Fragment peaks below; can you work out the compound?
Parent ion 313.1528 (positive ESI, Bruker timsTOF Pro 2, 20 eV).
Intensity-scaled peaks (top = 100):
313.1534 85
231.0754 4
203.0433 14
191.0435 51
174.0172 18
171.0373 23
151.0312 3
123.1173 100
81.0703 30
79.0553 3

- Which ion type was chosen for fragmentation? [M+H-H2O]+
- Molecular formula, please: C16H21F3N2O2
- Inferred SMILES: CC(O)(CNC(=O)c1ccncc1C(F)(F)F)C1CCCCC1
- Chemical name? N-(2-cyclohexyl-2-hydroxypropyl)-3-(trifluoromethyl)pyridine-4-carboxamide
